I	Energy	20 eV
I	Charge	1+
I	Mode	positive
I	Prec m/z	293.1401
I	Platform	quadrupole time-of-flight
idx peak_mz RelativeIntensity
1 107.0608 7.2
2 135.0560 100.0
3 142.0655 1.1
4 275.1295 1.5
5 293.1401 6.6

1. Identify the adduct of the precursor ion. [M+H]+
2. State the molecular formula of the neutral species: C17H16N4O
3. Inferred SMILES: N#Cc1cccc(C2(NC(=O)CCc3cnccn3)CC2)c1
4. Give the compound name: N-[1-(3-cyanophenyl)cyclopropyl]-3-(pyrazin-2-yl)propanamide
